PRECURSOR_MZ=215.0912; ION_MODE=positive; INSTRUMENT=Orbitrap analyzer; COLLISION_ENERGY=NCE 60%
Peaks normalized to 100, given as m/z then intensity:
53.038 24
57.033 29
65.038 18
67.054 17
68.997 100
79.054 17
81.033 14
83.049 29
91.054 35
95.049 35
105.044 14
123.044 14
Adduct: [M+H]+
Formula: C10H14O5
Groups: alcohol, methoxy
Smiles: CCC(O)c1oc(=O)cc(OC)c1CO
Name: (-)-annularin C
